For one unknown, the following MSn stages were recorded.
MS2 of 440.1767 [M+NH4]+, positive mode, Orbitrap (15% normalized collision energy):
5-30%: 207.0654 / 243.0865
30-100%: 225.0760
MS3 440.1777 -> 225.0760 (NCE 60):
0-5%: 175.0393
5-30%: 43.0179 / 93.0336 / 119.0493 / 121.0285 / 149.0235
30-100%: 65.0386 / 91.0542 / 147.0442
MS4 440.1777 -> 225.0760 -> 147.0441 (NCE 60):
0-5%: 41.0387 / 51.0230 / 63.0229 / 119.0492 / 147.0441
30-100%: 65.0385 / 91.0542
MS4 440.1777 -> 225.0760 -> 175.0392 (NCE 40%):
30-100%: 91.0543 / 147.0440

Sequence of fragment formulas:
C17H30NO12+ -(C6H17NO7)-> C11H13O5+ -(C2H6O3)-> C9H7O2+
C17H30NO12+ -(C6H17NO7)-> C11H13O5+ -(CH6O2)-> C10H7O3+
Q: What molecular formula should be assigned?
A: C17H26O12
Q: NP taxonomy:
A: Terpenoids > Monoterpenoids > Iridoids monoterpenoids
Q: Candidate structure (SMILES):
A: COC(=O)C1=COC(OC2OC(CO)C(O)C(O)C2O)C2C1(O)CC(O)C2(C)O
Q: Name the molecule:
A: Lamiide
Q: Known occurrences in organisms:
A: Phyla dulcis, Phlomis linearis, Phlomis aurea and others
